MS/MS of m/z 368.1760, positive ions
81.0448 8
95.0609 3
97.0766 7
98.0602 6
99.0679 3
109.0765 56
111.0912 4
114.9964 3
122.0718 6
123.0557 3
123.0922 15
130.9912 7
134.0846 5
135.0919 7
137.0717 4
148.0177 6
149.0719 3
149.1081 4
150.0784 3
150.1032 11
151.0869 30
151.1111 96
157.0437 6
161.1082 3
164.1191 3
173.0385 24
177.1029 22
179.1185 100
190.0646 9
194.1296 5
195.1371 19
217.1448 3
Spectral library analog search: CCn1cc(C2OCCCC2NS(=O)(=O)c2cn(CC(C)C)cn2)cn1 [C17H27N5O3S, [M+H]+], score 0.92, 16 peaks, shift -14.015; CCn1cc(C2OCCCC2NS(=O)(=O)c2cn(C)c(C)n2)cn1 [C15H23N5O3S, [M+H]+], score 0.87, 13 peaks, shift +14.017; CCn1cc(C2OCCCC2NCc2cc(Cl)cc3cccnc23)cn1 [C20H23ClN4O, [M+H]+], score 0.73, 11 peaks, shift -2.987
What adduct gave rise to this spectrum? [M+H]+
Molecule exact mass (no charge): 367.1678
Give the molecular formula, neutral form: C16H25N5O3S
Which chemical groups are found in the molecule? sulfonamide; imidazole; pyrazole
Resolved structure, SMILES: CCn1cc(C2OCCCC2NS(=O)(=O)c2cn(C(C)C)cn2)cn1
Any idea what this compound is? N-[(2R,3S)-2-(1-ethyl-1H-pyrazol-4-yl)oxan-3-yl]-1-(propan-2-yl)-1H-imidazole-4-sulfonamide
Which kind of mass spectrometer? Bruker timsTOF Pro 2
Collision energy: 40 eV
Collision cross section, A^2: 188.0
